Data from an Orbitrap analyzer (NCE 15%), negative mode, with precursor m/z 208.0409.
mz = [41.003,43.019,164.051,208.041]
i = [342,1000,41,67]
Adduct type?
[M-H]-
Which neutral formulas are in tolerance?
C6H7N7S (-0.9 ppm), C8H10F3NS (-2.0 ppm), C7H13Cl2N3 (-2.3 ppm), C13H7NO2 (+2.4 ppm), C10H8FNO3 (-3.1 ppm); 6 CHNOPSFCl formulas within 5 ppm
Top-ranked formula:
C10H8FNO3
Which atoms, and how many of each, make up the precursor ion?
C10H7FNO3-
Degrees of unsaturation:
7
Structural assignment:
O=C(O)C1CC(c2cccc(F)c2)=NO1
